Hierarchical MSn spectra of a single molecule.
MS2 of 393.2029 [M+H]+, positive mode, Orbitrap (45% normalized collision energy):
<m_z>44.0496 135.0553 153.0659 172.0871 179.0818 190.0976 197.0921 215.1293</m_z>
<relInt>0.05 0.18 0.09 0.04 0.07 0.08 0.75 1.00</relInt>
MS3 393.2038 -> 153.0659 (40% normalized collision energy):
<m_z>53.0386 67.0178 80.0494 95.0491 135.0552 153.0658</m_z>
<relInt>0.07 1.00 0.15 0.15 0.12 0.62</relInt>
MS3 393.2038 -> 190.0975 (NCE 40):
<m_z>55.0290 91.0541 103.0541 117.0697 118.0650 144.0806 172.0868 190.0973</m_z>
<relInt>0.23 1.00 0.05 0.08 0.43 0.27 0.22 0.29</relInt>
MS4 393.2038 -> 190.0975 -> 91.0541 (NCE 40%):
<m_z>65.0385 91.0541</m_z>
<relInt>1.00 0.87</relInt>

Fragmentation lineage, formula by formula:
C21H25N6O2+ -(C14H16N4)-> C7H9N2O2+
C21H25N6O2+ -(C11H13N3O)-> C10H12N3O+ -(C3H5N3O)-> C7H7+
Question: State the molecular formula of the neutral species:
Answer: C21H24N6O2
Question: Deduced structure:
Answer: CC1Cc2c(C(=O)N3CCn4c(Cc5ccccc5)nnc4C3)n[nH]c2C(C)O1
